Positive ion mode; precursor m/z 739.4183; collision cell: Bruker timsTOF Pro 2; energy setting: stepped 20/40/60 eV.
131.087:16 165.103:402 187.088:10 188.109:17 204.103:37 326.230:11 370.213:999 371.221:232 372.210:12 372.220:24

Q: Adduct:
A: [2M+H]+
Q: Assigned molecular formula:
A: C21H27N3O3
Q: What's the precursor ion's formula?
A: C42H55N6O6+
Q: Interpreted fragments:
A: 370.213 C21H28N3O3+, 204.103 C12H14NO2+, 165.103 C9H13N2O+
Q: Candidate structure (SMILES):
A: CCn1cc(C(=O)N2CCC(C(=O)O)(c3ccccc3)CC2)c(C(C)C)n1
